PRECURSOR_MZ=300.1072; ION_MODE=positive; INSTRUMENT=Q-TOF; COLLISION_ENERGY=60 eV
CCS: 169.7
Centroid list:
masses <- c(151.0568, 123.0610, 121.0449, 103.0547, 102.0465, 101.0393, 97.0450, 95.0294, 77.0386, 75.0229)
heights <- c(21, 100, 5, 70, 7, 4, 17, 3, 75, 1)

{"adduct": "[M+H]+", "formula": "C14H18FNO3S", "diagnostic_ions": "77.0386 = phenyl", "name": "4-fluoro-N-[(1-methanesulfonylcyclopropyl)methyl]-3,5-dimethylbenzamide", "smiles": "N(CC1(S(C)(=O)=O)CC1)C(=O)c1cc(C)c(F)c(C)c1"}
